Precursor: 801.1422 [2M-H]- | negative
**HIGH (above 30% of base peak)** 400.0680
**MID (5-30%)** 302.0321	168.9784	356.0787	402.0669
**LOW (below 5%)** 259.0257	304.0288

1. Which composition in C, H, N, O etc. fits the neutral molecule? C17H15ClF3N3O3
2. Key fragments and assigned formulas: 400.0680 C17H14ClF3N3O3-, 168.9784 C4HClF3N2-
3. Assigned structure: O=C(NCC1(C(=O)O)CC1)c1ccc(Cn2cc(Cl)c(C(F)(F)F)n2)cc1
4. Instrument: Bruker timsTOF Pro 2
5. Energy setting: 60 eV
6. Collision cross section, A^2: 260.3
